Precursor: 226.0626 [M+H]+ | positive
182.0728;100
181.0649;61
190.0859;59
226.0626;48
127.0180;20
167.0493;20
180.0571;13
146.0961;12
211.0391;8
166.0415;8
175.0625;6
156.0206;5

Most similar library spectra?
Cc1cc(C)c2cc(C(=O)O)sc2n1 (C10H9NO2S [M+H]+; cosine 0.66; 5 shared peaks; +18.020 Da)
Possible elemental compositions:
C11H12ClNO2 (-1.5 ppm), C9H8FN3O3 (+1.6 ppm), C7H10F3N3S (+2.5 ppm), C6H9F2N3O4 (-3.5 ppm); 6 CHNOPSFCl formulas within 5 ppm
Q: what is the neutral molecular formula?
C11H12ClNO2
Top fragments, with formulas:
211.0391 C10H10ClNO2+; 190.0859 C11H12NO2+; 182.0728 C10H13ClN+; 181.0649 C10H12ClN+; 180.0571 C10H11ClN+; 167.0493 C9H10ClN+; 166.0415 C9H9ClN+; 146.0961 C10H12N+
Annotated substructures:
carboxylic acid; pyridine; aryl chloride
SMILES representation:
n1ccc(C2C(C(=O)O)C2(C)C)c(Cl)c1
Instrument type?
Orbitrap ID-X
Which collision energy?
NCE 30
